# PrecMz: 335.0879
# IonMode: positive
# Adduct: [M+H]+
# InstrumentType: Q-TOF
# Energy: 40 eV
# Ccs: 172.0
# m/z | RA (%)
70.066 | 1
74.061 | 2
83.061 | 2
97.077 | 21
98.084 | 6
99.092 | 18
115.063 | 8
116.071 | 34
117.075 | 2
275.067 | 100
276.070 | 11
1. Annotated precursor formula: C13H17F2N2O4S+
2. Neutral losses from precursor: C2H4O2 (acetic acid) to 275.067
3. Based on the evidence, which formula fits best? C13H16F2N2O4S
4. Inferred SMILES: N1(S(=O)(=O)c2cc(F)ccc2F)CCN(CCC(=O)O)CC1
